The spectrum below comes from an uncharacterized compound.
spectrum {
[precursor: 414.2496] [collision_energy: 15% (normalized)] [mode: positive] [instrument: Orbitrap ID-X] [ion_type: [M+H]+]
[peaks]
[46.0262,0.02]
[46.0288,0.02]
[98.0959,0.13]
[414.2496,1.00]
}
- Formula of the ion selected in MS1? C22H32N5O3+
- Which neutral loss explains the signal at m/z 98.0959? C16H20N4O3
- What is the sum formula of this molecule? C22H31N5O3
- Unsaturation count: 10
- Functional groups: amide; tertiary amine; benzene ring; piperidine; pyrrolidine; pyrimidine
- Putative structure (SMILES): C(C)n1c(=O)[nH]c2cc(C(=O)N(C)C3CCN(C4CCN(C)CC4)C3)ccc2c1=O
